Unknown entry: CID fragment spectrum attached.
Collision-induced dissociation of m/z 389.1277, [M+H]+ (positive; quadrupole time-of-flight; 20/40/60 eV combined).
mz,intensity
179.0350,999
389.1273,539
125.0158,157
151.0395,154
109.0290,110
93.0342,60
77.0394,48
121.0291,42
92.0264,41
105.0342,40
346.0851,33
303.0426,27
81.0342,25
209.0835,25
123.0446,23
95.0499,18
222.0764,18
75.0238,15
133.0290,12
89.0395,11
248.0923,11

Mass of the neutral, [M+H]+ basis: 389.1277 - 1.0073 = 388.1204 Da
Of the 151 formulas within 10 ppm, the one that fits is C20H21ClN2O4 (+3.7 ppm, RDBE 11).
The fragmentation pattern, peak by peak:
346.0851 C18H17ClNO4+, loss of C2H5N
179.0350 C9H7O4+, loss of C11H15ClN2
151.0395 C8H7O3+, loss of C12H15ClN2O
125.0158 C7H6Cl+, loss of C13H16N2O4; chlorobenzyl
121.0291 C7H5O2+, loss of C13H17ClN2O2
105.0342 C7H5O+, loss of C13H17ClN2O3; benzoyl
93.0342 C6H5O+, loss of C14H17ClN2O3
77.0394 C6H5+, loss of C14H17ClN2O4; phenyl
Bond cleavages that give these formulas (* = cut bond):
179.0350 *C(=O)c1cccc(OCC(=O)O)c1
151.0395 *c1cccc(OCC(=O)O)c1
125.0158 *Cc1cccc(Cl)c1
121.0291 *Oc1cccc(C(*)=O)c1
This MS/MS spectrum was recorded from O=C(O)COc1cccc(C(=O)N2CCN(Cc3cccc(Cl)c3)CC2)c1, which has the formula C20H21ClN2O4.
